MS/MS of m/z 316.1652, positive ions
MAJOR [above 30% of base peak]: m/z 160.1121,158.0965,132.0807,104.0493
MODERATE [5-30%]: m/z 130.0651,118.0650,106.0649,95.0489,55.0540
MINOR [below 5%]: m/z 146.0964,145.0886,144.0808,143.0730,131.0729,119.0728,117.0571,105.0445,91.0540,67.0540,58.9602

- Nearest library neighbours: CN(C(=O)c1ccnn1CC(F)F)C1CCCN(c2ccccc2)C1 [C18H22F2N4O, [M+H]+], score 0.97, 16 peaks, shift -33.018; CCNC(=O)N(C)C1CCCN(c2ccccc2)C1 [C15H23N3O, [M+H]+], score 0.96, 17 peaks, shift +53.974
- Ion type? [M+H]+
- Which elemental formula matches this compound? C17H21N3O3
- Structure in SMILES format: CN(Cc1nc(C(=O)O)co1)C1CCCN(c2ccccc2)C1
- MS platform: Orbitrap ID-X
- Energy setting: 60% (normalized)
